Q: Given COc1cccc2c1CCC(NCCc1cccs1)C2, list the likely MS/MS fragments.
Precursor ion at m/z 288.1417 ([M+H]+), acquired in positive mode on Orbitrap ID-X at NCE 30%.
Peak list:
# INTENSE, > 30 %
161.096 [C11H13O+]
# MODERATE, 5–30 %
111.026 [C6H7S+] 190.123 [C12H16NO+] 288.142 [C17H22NOS+]
# FAINT, ≤ 5 %
128.053 [C6H10NS+]
